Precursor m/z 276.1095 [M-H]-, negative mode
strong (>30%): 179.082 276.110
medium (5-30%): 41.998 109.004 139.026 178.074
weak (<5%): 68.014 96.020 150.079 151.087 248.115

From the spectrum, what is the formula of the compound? C12H15N5O3
Are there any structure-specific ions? 41.998 = cyanate
Compound: 2-cyclopentyl-N-[(5-oxo-4,5-dihydro-1H-1,2,4-triazol-3-yl)methyl]-1,3-oxazole-4-carboxamide
Suggested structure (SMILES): O=C(NCc1nc(=O)[nH][nH]1)c1coc(C2CCCC2)n1
Instrument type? Orbitrap ID-X
CE: NCE 20/30/60 merged
